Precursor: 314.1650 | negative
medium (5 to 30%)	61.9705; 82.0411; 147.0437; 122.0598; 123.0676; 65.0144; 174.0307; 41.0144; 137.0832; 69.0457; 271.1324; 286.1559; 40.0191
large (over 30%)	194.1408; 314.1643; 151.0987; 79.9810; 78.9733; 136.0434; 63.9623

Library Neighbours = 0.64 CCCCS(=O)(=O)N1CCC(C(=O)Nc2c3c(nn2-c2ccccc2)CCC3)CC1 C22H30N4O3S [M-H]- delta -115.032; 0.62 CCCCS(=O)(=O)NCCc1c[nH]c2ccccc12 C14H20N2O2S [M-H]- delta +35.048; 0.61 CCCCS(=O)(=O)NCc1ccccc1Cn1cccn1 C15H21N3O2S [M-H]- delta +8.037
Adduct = [M-H]-
Candidate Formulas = C12H27ClFN3O3 (-0.7 ppm), C13H25N5O2S (-2.0 ppm), C11H19F2N9 (-2.8 ppm), C15H26ClN3O2 (+2.9 ppm), C21H21N3 (-4.0 ppm); 10 CHNOPSFCl formulas within 5 ppm
Formula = C13H25N5O2S
Fragments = 194.1408 C9H16N5-; 151.0987 C7H11N4-; 79.9810 H2NO2S-
Smiles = CCCCS(=O)(=O)NCCNc1cc(NCC)nc(C)n1
Instrument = Orbitrap ID-X, MSn scans merged into one pseudo-MS2
Collision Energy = NCE 20/30/40/45/60 merged
